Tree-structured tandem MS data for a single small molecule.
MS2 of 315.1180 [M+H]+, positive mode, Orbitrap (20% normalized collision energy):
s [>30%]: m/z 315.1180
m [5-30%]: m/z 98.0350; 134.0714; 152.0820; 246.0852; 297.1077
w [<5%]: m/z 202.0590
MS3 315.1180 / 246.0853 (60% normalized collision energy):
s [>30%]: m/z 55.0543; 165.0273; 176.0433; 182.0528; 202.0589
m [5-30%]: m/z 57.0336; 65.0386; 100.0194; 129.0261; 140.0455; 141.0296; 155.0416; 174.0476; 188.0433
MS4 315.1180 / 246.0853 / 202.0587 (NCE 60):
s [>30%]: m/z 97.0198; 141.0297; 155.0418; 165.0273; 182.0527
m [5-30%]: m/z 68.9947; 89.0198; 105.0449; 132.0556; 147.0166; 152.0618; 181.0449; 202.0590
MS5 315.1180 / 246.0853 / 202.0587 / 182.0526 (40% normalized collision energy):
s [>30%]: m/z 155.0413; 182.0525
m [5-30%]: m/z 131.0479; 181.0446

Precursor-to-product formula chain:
C12H14F3N6O+, minus C2H3N3 gives C10H11F3N3O+, minus C2H4O gives C8H7F3N3+, minus FH gives C8H6F2N3+
1. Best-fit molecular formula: C12H13F3N6O
2. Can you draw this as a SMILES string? FC(F)(F)c1ccnc(NCC2CCC(c3ncn[nH]3)O2)n1
